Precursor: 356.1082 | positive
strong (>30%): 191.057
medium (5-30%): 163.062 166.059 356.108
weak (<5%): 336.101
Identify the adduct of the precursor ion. [M+H]+. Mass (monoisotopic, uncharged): 355.1005. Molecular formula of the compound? C13H12F3N7O2. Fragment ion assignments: 336.101 C13H12F2N7O2+, 191.057 C8H7N4O2+, 166.059 C5H7F3N3+. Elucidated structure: Cn1nc(C(F)(F)F)cc1NC(=O)Cn1cnc2c(cnn2C)c1=O. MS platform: Bruker timsTOF Pro 2. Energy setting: 20 eV. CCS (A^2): 179.0.
